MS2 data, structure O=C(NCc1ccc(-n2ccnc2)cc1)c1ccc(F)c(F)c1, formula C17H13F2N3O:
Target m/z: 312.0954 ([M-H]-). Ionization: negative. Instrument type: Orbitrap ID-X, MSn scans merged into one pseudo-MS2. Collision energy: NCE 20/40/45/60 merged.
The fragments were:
S, 30-100%: [73.0083 [C6H-]	93.0146 [C6H2F-]	113.0206 [C6H3F2-]	312.0955 [C17H12F2N3O-]]
M, 5-30%: [50.0035 [C3N-]	92.0506	143.0611 [C9H7N2-]	198.0670 [C11H8N3O-]]
